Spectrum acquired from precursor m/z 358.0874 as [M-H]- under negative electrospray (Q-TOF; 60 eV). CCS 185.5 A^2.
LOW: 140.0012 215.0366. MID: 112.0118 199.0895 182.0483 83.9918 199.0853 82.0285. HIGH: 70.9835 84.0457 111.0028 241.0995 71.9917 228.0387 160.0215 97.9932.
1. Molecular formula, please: C17H17N3O4S
2. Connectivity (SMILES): O=C(NCc1nc(C(=O)O)cs1)c1cccc(CN2CCCC2=O)c1
